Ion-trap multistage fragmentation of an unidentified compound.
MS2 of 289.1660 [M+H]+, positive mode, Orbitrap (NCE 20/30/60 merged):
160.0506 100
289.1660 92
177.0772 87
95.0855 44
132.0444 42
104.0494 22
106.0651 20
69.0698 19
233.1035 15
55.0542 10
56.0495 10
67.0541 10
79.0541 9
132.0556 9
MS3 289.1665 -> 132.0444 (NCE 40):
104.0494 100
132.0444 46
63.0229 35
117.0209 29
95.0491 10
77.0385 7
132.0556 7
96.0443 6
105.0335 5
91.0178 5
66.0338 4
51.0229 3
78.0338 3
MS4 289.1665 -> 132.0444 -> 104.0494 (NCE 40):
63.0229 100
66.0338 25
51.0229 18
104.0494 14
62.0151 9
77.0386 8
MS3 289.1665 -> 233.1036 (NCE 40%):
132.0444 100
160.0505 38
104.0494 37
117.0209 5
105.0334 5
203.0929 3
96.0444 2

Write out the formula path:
C15H21N4O2+ -(C4H8)-> C11H13N4O2+
Formula	C15H20N4O2
Smiles	Cn1nnc2cc(C(=O)NC3CCOC(C)(C)C3)ccc21
